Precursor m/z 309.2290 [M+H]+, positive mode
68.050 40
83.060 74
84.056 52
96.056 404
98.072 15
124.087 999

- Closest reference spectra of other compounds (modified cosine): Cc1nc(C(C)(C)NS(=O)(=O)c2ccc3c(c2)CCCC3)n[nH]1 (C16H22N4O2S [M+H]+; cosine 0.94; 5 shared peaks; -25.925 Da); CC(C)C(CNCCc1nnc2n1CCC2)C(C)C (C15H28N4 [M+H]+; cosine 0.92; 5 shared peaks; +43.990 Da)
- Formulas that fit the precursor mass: C9H28N10S (-0.6 ppm), C16H28N4O2 (+1.6 ppm), C15H33ClN2O2 (-4.3 ppm), C11H29ClN8 (+4.4 ppm), C14H27F3N4 (+9.5 ppm); 10 CHNOPSFCl formulas within 10 ppm
- Give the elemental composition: C16H28N4O2
- Precursor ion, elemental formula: C16H29N4O2+
- Main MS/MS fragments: 124.087 C6H10N3+; 96.056 C4H6N3+; 84.056 C3H6N3+
- Substructure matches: amide
- Any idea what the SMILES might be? CCC(NC(=O)C(C)OC1CCCCCC1)c1nc(C)n[nH]1
- Which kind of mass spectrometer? Bruker timsTOF Pro 2
- CE: 60 eV
- CCS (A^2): 182.6
